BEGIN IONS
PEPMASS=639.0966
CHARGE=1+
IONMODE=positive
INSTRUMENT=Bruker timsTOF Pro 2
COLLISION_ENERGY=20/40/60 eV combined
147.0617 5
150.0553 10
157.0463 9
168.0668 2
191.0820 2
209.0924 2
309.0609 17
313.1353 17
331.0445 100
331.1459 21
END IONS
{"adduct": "[2M+Na]+", "formula": "C13H10F2N4OS", "smiles": "FC(F)Oc1ccc(CSc2ncnc3[nH]cnc23)cc1"}
